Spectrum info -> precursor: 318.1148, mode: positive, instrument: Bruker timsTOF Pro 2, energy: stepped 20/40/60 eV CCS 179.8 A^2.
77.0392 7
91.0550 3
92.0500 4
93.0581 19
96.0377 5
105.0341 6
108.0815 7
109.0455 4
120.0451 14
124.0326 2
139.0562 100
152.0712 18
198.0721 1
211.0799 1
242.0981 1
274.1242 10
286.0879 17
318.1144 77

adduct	[M+H]+
formula	C17H16FNO4
fragments	286.0879 C16H13FNO3+, 274.1242 C16H17FNO2+, 139.0562 C8H8FO+, 96.0377 C6H5F+, 92.0500 C6H6N+
diagnostic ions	109.0455 = fluorobenzyl
groups	ester, amide, methoxy, benzene ring, aryl fluoride
name	methyl 4-[2-(3-fluoro-4-methoxyphenyl)acetamido]benzoate
smiles	COC(=O)c1ccc(NC(=O)Cc2ccc(OC)c(F)c2)cc1
